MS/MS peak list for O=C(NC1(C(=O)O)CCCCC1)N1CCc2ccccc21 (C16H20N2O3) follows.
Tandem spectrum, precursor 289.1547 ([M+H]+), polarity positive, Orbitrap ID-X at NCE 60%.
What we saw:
146.0597	999
128.0491	504
120.0804	31
118.0648	197
98.0961	118
91.0539	53
